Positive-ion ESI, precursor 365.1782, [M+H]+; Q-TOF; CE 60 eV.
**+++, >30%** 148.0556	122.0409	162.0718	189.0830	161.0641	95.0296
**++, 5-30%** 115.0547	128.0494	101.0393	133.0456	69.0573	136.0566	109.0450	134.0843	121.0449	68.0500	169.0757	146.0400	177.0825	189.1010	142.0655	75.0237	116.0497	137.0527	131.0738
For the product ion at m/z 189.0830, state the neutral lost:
C10H12N2O
Signature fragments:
109.0450 = fluorobenzyl
Elemental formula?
C21H21FN4O
Sum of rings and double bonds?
13
Does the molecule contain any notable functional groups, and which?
lactam; aniline nitrogen; benzene ring; pyrazole; aryl fluoride
Molecular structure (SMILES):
Cc1nn(-c2ccccc2F)cc1CNc1ccc2c(c1)CCCC(=O)N2
